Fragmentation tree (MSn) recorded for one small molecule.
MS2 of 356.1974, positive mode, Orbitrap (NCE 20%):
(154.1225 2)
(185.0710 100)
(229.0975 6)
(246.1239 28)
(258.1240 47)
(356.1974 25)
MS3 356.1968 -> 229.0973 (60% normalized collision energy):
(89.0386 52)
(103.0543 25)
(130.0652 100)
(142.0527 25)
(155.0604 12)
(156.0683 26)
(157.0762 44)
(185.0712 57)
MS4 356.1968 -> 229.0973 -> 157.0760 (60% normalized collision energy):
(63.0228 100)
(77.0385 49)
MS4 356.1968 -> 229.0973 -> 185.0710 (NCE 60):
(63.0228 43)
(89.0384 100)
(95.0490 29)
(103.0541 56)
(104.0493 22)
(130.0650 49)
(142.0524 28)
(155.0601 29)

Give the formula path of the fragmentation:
C20H26N3O3+ -(C7H13NO)-> C13H13N2O2+ -(C3H4O2)-> C10H9N2+
C20H26N3O3+ -(C7H13NO)-> C13H13N2O2+ -(C2H4O)-> C11H9N2O+
Ion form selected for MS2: [M+H]+
Anyone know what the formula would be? C20H25N3O3
Can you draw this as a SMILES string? n1(-c2ccc(C(=O)N3CCOC4(CCOCC4)CC3)cc2C)cccn1
Compound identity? 10-[3-methyl-4-(1H-pyrazol-1-yl)benzoyl]-3,7-dioxa-10-azaspiro[5.6]dodecane
